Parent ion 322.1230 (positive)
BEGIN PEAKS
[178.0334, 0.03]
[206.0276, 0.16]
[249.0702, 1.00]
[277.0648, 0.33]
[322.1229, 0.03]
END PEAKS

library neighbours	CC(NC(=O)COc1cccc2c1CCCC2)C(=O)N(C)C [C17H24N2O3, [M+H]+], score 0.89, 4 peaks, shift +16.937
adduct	[M+H]+
formula	C15H19N3O3S
groups	amide, thiophene
smiles	Cc1oc(-c2ccsc2)nc1CC(=O)NC(C)C(=O)N(C)C
name	N,N-dimethyl-2-{2-[5-methyl-2-(thiophen-3-yl)-1,3-oxazol-4-yl]acetamido}propanamide
instrument	Bruker timsTOF Pro 2
collision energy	20 eV
ccs	172.4
